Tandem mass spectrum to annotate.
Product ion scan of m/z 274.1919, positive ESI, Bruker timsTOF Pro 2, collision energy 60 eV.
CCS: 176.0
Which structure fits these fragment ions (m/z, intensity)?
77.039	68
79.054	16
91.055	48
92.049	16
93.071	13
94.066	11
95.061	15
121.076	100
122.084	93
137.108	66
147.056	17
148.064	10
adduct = [M+H]+
neutral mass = 273.1841
fragments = 147.056 C8H7N2O+, 137.108 C8H13N2+, 122.084 C7H10N2+, 121.076 C7H9N2+, 92.049 C6H6N+, 91.055 C7H7+, 79.054 C6H7+, 77.039 C6H5+
formula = C16H23N3O
smiles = CC(C)c1ccc(NC(=O)C2CC3CC(N)C3C2)cn1
